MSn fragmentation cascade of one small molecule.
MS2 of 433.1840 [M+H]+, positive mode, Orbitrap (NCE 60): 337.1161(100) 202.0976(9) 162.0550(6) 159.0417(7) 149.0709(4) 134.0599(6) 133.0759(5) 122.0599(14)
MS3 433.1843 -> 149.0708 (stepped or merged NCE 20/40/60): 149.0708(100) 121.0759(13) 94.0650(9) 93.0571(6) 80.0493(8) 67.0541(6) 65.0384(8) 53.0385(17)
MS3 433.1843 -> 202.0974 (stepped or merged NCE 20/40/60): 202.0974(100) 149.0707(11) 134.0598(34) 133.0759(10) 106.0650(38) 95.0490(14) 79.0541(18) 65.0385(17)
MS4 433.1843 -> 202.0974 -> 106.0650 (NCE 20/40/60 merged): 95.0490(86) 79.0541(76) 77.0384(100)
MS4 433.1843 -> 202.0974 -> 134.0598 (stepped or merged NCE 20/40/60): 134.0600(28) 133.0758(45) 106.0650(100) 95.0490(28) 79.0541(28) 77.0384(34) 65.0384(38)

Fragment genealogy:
C22H24F3N4O2+ -(C14H15F3N2O)-> C8H9N2O+
C22H24F3N4O2+ -(C11H12F3NO)-> C11H12N3O+ -(C4H4N2O)-> C7H8N+
C22H24F3N4O2+ -(C11H12F3NO)-> C11H12N3O+ -(C3H4N2)-> C8H8NO+
Question: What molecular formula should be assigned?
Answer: C22H23F3N4O2
Question: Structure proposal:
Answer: Cc1cc(-c2nnc(C3CCC3)o2)c(C)n1CC(=O)NCc1ccccc1C(F)(F)F
